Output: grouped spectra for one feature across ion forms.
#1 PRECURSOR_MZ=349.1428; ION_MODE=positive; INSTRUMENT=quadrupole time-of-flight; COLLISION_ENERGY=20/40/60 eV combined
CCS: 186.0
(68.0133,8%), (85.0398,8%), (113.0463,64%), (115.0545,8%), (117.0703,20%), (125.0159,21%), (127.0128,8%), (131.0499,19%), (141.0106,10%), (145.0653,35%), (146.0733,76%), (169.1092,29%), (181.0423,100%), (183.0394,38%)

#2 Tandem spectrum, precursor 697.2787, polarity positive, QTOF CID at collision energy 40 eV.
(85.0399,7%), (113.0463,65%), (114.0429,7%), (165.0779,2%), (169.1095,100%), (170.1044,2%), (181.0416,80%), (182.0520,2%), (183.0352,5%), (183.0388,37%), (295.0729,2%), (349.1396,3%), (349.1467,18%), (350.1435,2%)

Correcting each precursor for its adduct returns 348.1355 from 349.1428 as [M+H]+; 348.1357 from 697.2787 as [2M+H]+.
{"formula": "C17H21ClN4O2", "fragments": "from the [2M+H]+ precursor, 181.0416 C10H10ClO+, 169.1095 C7H13N4O+, 113.0463 C3H5N4O+", "smiles": "CC(C)(C)n1cc(C(=O)NC2CCCOc3c(Cl)cccc32)nn1"}
